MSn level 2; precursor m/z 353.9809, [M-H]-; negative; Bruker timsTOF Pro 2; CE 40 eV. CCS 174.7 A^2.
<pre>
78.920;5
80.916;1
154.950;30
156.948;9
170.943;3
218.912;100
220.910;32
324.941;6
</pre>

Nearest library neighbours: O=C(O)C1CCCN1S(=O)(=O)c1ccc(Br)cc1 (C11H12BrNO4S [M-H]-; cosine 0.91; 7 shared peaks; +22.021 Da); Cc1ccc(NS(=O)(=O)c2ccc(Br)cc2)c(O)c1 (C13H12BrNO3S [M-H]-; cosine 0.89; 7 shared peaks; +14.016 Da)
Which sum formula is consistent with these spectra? C14H14BrNO3S
Identify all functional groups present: aniline nitrogen, sulfonamide, benzene ring, aryl bromide
SMILES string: c1(Br)ccc(S(=O)(=O)Nc2ccc(OCC)cc2)cc1
